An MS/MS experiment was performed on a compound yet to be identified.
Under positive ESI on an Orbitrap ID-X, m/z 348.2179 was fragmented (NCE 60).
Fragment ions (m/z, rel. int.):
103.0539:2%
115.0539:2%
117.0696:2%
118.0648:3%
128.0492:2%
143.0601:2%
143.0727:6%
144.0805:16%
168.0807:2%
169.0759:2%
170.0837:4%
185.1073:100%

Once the [M+H]+ adduct is accounted for, M = 348.2179 - 1.0073 = 347.2106 Da.
We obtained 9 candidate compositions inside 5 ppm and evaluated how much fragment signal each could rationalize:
C13H26F5N5 -0.6 ppm, 0%
C21H25N5 -1.1 ppm, 100%
C20H29NO4 +2.8 ppm, 22%
C18H26FN5O -4.4 ppm, 100%
Equal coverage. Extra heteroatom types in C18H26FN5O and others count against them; C21H25N5 stands (-1.1 ppm, RDBE 12).
Top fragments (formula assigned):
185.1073 C12H13N2+, loss of C9H13N3
170.0837 C11H10N2+, loss of C10H16N3
118.0648 C8H8N+, loss of C13H18N4
On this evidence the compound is 1-[(3,5-DIMETHYL-1-PHENYL-1H-PYRAZOL-4-YL)METHYL]-4-(PYRIDIN-2-YL)PIPERAZINE (C21H25N5), SMILES C1CN(Cc2c(C)nn(-c3ccccc3)c2C)CCN1c1ccccn1.
